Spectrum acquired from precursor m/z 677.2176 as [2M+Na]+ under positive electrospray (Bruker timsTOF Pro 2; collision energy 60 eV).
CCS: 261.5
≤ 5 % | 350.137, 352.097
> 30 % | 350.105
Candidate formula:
C15H21NO5S
